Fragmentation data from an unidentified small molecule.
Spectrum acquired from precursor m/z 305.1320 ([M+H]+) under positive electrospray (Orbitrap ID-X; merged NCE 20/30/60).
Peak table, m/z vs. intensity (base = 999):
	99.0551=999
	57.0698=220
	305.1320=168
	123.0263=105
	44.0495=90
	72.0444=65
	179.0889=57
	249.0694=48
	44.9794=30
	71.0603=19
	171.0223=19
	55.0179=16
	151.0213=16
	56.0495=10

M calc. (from [M+H]+): 305.1320 - 1.0073 = 304.1247 Da
Formula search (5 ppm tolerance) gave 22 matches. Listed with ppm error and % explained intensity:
C7H22FN6O2PS +0.2 ppm, 93%
C16H20N2O2S +0.6 ppm, 100%
C13H21FN2O3S -3.2 ppm, 97%
C11H20F4N2OS +4.9 ppm, 86%
Result: C16H20N2O2S (+0.6 ppm, RDBE 8). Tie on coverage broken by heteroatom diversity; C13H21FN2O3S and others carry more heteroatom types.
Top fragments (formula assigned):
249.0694 C12H13N2O2S+, loss of butene (C4H8)
179.0889 C11H15S+, loss of C5H6N2O2
123.0263 C7H7S+, loss of C9H14N2O2
99.0551 C4H7N2O+, loss of C12H14OS
57.0698 C4H9+, loss of C12H12N2O2S; butyl cation
Answer: 2-[(4-tert-butylphenyl)sulfanyl]-N-(5-methyl-3-isoxazolyl)acetamide; C16H20N2O2S; Cc1cc(NC(=O)CSc2ccc(C(C)(C)C)cc2)no1
